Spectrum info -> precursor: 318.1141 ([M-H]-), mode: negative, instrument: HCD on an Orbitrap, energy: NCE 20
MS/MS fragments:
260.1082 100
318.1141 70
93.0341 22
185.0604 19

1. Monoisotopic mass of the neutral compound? 319.1208
2. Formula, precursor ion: C20H16NO3-
3. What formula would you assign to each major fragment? 93.0341 C6H5O-
4. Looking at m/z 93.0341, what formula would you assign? C6H5O-
5. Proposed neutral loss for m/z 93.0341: C14H11NO2
6. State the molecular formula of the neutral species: C20H17NO3
7. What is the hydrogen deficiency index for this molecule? 13
8. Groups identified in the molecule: amide; benzene ring
9. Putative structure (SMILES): O=C(COc1ccccc1)Nc1ccc(Oc2ccccc2)cc1
